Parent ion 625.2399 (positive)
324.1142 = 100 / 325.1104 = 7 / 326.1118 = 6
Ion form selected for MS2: [2M+Na]+. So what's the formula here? C16H19N3OS. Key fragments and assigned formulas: 324.1142 C16H19N3NaOS+. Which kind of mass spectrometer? Bruker timsTOF Pro 2. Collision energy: 20 eV. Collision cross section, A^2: 258.7.
